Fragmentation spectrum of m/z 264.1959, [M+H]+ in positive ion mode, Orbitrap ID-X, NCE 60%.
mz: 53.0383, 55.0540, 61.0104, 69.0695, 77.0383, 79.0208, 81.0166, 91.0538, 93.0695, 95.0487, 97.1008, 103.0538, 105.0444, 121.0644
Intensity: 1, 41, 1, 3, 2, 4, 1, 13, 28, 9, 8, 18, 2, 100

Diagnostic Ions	91.0538 = benzyl/tropylium
Formula	C16H25NO2
Rdbe	5
Class	Benzenoids > Phenol ethers
Smiles	NCCC(O)c1cccc(OCC2CCCCC2)c1
Name	Emixustat
